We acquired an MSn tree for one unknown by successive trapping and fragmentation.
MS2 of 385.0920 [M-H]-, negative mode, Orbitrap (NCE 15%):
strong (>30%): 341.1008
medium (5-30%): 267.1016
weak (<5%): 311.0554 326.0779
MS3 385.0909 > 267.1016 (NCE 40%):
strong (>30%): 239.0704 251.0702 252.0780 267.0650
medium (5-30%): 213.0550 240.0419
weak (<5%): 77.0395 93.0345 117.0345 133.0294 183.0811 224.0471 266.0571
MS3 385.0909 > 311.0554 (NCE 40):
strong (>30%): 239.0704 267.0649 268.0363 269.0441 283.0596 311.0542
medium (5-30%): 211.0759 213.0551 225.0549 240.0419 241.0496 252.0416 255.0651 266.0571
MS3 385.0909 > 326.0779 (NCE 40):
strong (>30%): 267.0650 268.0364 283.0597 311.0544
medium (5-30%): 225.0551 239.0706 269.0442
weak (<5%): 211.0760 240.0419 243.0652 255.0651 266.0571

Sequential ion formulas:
C20H17O8- -(C3H2O5)-> C17H15O3-
C20H17O8- -(C3H6O2)-> C17H11O6-
C20H17O8- -(C2H3O2)-> C18H14O6-
1. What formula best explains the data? C20H18O8
2. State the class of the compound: Benzene and substituted derivatives / Biphenyls and derivatives
3. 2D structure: c1cc(O)ccc1-c1c(O)cc(C2=CC(=O)CC(OC)C(=O)O2)c(OC)c1O
